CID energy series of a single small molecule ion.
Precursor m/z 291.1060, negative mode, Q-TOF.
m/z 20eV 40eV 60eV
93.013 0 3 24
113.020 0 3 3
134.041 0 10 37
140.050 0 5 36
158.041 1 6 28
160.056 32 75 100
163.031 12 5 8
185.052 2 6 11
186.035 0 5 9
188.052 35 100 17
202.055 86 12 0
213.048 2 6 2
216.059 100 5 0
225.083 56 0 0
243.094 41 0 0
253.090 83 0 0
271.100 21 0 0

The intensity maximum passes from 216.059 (C11H7FN3O-) at low energy to 160.056 (C10H7FN-) at high energy.
ADDUCT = [M-H]-
FRAGMENTS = 271.100 C14H12FN4O-, 253.090 C14H10FN4-, 216.059 C11H7FN3O-, 188.052 C11H7FNO-, 160.056 C10H7FN-, 140.050 C10H6N-, 134.041 C8H5FN-, 93.013 C6H2F-
FORMULA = C14H14F2N4O
NAME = N-cyclopropyl-N-[(2,4-difluorophenyl)methyl]-5-methyl-2H-1,2,3-triazole-4-carboxamide
SMILES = Cc1n[nH]nc1C(=O)N(Cc1ccc(F)cc1F)C1CC1
